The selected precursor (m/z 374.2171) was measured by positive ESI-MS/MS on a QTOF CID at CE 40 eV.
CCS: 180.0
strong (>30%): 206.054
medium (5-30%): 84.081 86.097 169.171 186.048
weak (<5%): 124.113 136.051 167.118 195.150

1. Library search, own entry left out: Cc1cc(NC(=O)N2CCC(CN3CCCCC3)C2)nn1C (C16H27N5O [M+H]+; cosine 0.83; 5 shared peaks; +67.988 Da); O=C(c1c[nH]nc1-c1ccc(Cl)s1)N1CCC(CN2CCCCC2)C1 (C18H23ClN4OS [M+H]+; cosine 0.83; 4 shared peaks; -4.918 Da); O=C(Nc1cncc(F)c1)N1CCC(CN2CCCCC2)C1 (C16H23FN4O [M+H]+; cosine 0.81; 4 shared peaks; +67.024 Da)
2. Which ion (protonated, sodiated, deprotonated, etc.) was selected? [M+H]+
3. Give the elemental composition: C17H26F3N5O
4. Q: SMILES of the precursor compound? Cc1cc(NC(=O)N2CCC(N3CCCCC3)CC2)nn1CC(F)(F)F
